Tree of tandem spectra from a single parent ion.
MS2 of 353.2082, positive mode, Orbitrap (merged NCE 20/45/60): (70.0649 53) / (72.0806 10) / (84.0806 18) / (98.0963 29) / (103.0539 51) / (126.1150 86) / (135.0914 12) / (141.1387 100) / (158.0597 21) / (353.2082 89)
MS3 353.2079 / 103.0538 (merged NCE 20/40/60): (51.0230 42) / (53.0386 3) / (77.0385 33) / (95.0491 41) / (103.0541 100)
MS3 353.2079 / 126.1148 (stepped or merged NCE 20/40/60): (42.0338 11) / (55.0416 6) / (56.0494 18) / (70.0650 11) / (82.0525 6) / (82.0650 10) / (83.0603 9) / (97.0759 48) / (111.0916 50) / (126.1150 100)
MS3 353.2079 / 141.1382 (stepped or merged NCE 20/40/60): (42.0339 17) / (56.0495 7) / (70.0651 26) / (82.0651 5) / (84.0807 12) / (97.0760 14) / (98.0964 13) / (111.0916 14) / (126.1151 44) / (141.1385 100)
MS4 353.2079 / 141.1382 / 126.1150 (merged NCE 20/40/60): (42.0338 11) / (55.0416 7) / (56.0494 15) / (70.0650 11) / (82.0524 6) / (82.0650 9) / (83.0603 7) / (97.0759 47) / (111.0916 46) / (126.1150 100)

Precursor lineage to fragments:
C19H25N6O+, minus C12H11N4O gives C7H14N2+
C19H25N6O+, minus C11H8N4O gives C8H17N2+, minus CH3 gives C7H14N2+
- Name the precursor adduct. [M+H]+
- State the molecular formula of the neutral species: C19H24N6O
- Suggested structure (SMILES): CCN1CCN(Cc2nc3c(cnn3-c3ccccc3)c(=O)[nH]2)CC1C
